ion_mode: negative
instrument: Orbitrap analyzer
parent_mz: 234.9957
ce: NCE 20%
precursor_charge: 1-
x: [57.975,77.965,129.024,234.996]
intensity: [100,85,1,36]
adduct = [M-H]-
formula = C5H8N4O3S2
class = Organoheterocyclic compounds > Azoles > Thiadiazoles
smiles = CC(=O)N=c1sc(S(N)(=O)=O)nn1C
name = methazolamide
